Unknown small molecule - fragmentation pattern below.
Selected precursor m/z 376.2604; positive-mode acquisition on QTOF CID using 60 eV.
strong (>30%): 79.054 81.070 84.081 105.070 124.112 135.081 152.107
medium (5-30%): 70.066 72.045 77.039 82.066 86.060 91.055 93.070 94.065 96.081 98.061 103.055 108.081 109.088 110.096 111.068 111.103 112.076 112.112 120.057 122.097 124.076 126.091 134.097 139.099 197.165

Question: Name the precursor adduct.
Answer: [M+H]+
Question: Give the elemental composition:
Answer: C21H33N3O3
Question: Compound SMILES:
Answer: c1ccc(OC)c(CCNC(=O)CN2CCOC3CC(N(C)C)CCC32)c1
Question: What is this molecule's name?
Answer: 2-[7-(dimethylamino)-octahydro-2H-1,4-benzoxazin-4-yl]-N-[2-(2-methoxyphenyl)ethyl]acetamide
